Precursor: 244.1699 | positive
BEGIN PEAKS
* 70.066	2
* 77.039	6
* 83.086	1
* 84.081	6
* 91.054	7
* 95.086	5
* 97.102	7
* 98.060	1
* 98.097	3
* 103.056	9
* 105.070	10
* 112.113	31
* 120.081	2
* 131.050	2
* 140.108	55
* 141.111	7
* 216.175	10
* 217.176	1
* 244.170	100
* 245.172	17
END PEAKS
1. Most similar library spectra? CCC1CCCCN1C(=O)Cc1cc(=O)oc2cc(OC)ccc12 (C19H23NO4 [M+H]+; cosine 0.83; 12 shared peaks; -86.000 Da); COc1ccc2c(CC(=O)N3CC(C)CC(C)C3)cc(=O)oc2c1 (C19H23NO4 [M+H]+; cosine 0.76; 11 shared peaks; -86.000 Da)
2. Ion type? [M+H-NH3]+
3. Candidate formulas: C16H24N2O (+1.2 ppm), C13H25FN2O2 (-3.2 ppm), C14H29O2P (-5.2 ppm), C15H29ClO (-5.8 ppm); 5 CHNOPSFCl formulas within 10 ppm
4. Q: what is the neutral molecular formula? C16H24N2O
5. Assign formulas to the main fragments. 216.175 C15H22N+; 140.108 C8H14NO+; 112.113 C7H14N+
6. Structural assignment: NCC(C(=O)N1CCCCCCC1)c1ccccc1
7. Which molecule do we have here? 3-amino-1-(azocan-1-yl)-2-phenylpropan-1-one
8. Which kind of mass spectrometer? Bruker timsTOF Pro 2
9. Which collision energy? stepped 20/40/60 eV
10. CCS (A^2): 154.0
